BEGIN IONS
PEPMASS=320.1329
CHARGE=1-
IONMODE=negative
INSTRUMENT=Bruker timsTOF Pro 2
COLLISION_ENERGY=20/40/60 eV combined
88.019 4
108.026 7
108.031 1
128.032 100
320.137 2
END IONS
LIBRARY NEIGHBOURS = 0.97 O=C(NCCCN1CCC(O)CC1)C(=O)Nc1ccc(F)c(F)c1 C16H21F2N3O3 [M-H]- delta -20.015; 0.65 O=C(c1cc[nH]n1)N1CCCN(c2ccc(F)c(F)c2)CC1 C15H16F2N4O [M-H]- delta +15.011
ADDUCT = [M-H]-
CANDIDATE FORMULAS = C15H17F2N5O (+0.2 ppm), C17H23NO3S (+1.0 ppm), C15H25F2NS2 (+1.6 ppm), C12H24ClN5OS (+3.6 ppm), C10H17F6N5 (+4.2 ppm); 33 CHNOPSFCl formulas within 10 ppm
FORMULA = C15H17F2N5O
FRAGMENTS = 128.032 C6H4F2N-; 88.019 C6H2N-
NAME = 1-(2,3-difluorophenyl)-3-{2-ethyl-5H,6H,7H,8H-[1,2,4]triazolo[1,5-a]pyridin-8-yl}urea
SMILES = CCc1nc2n(n1)CCCC2NC(=O)Nc1cccc(F)c1F
